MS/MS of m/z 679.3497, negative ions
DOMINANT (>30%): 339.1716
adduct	[2M-H]-
neutral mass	340.1787
formula	C20H24N2O3
instrument	Bruker timsTOF Pro 2
collision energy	20 eV
ccs	258.0
